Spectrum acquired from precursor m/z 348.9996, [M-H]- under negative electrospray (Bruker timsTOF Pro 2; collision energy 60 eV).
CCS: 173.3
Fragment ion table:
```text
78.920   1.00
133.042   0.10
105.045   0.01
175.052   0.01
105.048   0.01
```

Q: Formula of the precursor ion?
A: C15H11BrFN2O2-
Q: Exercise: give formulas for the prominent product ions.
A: 78.920 Br-
Q: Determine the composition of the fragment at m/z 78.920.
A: Br-
Q: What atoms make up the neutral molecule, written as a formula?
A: C15H12BrFN2O2
Q: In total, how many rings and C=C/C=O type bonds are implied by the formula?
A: 10
Q: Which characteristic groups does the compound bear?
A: amide; benzene ring; aryl fluoride; aryl bromide
Q: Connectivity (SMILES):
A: CC(=O)Nc1ccc(NC(=O)c2ccc(F)cc2Br)cc1
Q: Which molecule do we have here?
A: 2-bromo-N-(4-acetamidophenyl)-4-fluorobenzamide
